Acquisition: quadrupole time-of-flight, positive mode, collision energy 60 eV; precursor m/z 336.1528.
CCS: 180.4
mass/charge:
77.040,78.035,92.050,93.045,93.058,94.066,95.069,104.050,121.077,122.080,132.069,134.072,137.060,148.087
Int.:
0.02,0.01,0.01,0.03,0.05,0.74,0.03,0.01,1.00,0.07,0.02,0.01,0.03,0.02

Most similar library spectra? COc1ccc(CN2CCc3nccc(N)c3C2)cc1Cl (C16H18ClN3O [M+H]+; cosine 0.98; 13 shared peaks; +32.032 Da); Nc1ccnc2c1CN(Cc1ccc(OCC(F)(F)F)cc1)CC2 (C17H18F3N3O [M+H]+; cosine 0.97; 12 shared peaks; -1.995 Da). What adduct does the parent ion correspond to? [M+H]+. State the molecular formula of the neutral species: C17H19F2N3O2. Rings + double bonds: 9. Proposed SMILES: c1cc(CN2CCc3nccc(N)c3C2)cc(OC)c1OC(F)F. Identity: 6-{[4-(difluoromethoxy)-3-methoxyphenyl]methyl}-5,6,7,8-tetrahydro-1,6-naphthyridin-4-amine.
